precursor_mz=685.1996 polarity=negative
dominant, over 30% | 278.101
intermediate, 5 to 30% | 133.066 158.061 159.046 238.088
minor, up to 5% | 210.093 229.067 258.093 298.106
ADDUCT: [2M-H]-
NEUTRAL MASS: 343.1031
FORMULA: C16H16F3NO4
GROUPS: carboxylic acid, amide, benzene ring, pyrrolidine, trifluoromethyl
SMILES: O=C(C1CCOc2ccccc21)N1CCC(C(=O)O)(C(F)(F)F)C1
INSTRUMENT: Bruker timsTOF Pro 2
COLLISION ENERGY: 60 eV
CCS: 243.0
